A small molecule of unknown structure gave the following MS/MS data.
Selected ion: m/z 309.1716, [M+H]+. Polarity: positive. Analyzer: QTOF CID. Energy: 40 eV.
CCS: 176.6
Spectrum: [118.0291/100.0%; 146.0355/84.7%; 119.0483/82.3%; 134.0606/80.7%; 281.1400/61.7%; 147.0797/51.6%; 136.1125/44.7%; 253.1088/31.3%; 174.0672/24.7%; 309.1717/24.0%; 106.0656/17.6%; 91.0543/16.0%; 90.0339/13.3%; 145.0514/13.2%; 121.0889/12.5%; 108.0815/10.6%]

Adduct [M+H]+ -> M = 309.1716 - 1.0073 = 308.1643 Da
Entry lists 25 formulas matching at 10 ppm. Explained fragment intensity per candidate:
C10H22ClFN8 +1.1 ppm, 91%
C15H21FN4O2 -1.7 ppm, 95%
C18H20N4O +2.0 ppm, 100%
C11H17FN10 +7.0 ppm, 55%
C15H24N4OS -9.0 ppm, 86%
Final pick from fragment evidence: C18H20N4O, at +2.0 ppm, RDBE 11.
Fragment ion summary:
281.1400 C16H17N4O+, loss of ethylene (C2H4)
147.0797 C10H11O+, loss of C8H10N4
146.0355 C7H4N3O+, loss of C11H17N
134.0606 C8H8NO+, loss of C10H13N3
119.0483 C8H7O+, loss of C10H14N4
Annotated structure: N,1-diethyl-N-(3-methylphenyl)-1H-1,2,3-benzotriazole-5-carboxamide (C18H20N4O), CCN(C(=O)c1ccc2c(c1)nnn2CC)c1cccc(C)c1
